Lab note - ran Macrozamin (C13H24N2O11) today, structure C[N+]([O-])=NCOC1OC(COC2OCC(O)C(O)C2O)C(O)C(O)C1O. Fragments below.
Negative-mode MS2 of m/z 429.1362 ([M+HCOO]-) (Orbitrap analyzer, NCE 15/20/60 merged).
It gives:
'429.1358': 9; '311.0975': 82; '293.0869': 10; '191.0551': 13; '161.0447': 16; '149.0447': 100; '131.0342': 32; '119.0342': 8; '113.0237': 8; '101.0237': 39; '89.0238': 47; '85.0288': 5; '73.0289': 7; '71.0132': 34; '59.0132': 58; '44.9976': 38
